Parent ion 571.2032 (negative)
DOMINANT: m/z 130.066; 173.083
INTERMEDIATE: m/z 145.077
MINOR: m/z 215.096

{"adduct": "[2M-H]-", "neutral_mass": "286.1041", "formula": "C12H13F3N4O", "rdbe": "7", "smiles": "Cc1ccc(Cc2nnn(CC(O)C(F)(F)F)n2)cc1", "instrument": "Bruker timsTOF Pro 2", "collision_energy": "60 eV", "ccs": "220.9"}
